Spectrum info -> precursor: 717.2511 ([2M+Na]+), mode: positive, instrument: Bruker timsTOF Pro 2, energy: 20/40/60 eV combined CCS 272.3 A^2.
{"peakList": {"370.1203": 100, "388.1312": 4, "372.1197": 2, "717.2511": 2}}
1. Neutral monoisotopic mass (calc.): 347.1304
2. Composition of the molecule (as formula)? C17H21N3O3S
